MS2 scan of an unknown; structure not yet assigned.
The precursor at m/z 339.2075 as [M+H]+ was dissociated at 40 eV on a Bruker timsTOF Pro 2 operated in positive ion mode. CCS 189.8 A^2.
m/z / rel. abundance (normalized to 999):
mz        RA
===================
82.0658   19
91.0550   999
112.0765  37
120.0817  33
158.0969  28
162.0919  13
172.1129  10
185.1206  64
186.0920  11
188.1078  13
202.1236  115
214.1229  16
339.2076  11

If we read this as [M+H]+, the neutral should be 339.2075 - 1.0073 = 338.2002 Da.
Taking C21H26N2O2 from the 30 candidates at 10 ppm (+2.4 ppm error, RDBE 10).
Product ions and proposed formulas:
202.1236 C13H16NO+, loss of C8H11NO
185.1206 C13H15N+, loss of C8H12NO2
120.0817 C8H10N+, loss of C13H17NO2
112.0765 C6H10NO+, loss of C15H17NO
91.0550 C7H7+, loss of C14H20N2O2; benzyl/tropylium
The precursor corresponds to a C21H26N2O2 species with structure Cc1ccc(CO)cc1NC(=O)CC1CCN(Cc2ccccc2)C1.
